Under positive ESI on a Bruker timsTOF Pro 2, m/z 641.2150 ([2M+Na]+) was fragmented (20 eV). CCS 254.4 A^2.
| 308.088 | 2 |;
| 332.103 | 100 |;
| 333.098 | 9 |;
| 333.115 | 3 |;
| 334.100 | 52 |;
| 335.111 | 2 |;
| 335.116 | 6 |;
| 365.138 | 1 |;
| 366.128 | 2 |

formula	C16H20ClNO3
